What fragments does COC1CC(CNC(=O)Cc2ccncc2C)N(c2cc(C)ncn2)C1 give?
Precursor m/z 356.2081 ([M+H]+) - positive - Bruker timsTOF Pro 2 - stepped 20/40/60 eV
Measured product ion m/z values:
106.0657 | 7; 134.0627 | 100; 174.1038 | 22; 206.1296 | 40; 217.1091 | 8; 223.1562 | 94; 249.1359 | 15; 356.2095 | 17
